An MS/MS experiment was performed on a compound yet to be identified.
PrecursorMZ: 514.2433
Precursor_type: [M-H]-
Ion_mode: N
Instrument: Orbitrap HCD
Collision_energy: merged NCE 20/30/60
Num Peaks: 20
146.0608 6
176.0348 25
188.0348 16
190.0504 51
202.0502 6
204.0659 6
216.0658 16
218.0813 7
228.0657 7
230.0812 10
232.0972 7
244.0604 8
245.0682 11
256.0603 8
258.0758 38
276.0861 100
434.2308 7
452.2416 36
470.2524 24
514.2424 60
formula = C28H37NO8
smiles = CC(C)=CCCC(C)=CCCC1(C)Oc2c(c(O)cc3c2CN(C(CCC(=O)O)C(=O)O)C3=O)CC1O
